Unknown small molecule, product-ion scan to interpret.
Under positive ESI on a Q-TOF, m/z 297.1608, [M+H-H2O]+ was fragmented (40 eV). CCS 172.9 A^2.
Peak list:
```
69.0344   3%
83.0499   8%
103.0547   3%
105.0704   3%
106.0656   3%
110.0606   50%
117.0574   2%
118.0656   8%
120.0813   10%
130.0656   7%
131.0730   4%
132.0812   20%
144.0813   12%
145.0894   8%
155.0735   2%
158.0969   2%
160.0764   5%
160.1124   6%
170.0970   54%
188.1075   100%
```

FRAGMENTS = 188.1075 C12H14NO+; 170.0970 C12H12N+; 144.0813 C10H10N+; 132.0812 C9H10N+; 110.0606 C6H8NO+
FORMULA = C18H22N2O3
RDBE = 9
NAME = 1-{3-[1-({[5-(hydroxymethyl)furan-2-yl]methyl}amino)ethyl]phenyl}pyrrolidin-2-one
SMILES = CC(NCc1ccc(CO)o1)c1cccc(N2CCCC2=O)c1
